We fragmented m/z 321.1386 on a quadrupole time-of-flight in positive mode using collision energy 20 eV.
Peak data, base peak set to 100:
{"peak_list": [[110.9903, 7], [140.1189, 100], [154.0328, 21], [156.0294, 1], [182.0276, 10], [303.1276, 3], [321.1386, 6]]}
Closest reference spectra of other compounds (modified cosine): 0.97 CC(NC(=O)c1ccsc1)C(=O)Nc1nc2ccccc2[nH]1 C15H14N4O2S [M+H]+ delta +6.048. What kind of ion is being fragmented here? [M+H]+. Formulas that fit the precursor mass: C12H21FN4O3S (-1.6 ppm), C15H20N4O2S (+2.0 ppm), C13H25N2O3PS (-3.2 ppm), C13H22FN2O4P (+3.8 ppm), C7H19ClF2N8O2 (+8.0 ppm); 47 CHNOPSFCl formulas within 10 ppm. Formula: C15H20N4O2S. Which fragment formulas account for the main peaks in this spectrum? 182.0276 C8H8NO2S+; 154.0328 C7H8NOS+; 140.1189 C7H14N3+; 110.9903 C5H3OS+. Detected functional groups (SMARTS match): amide; thiophene; pyrazole. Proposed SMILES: CC(NC(=O)c1cccs1)C(=O)Nc1cc(C(C)(C)C)n[nH]1.
